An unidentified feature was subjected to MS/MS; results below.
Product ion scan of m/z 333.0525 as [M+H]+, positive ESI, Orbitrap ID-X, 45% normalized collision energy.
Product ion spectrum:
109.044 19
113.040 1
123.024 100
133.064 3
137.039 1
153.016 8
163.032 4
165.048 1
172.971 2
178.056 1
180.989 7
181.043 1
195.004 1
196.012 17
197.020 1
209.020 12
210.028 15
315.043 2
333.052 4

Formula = C16H13FN2OS2
Smiles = CCc1cc2c(SCC(=O)c3ccc(F)cc3)ncnc2s1
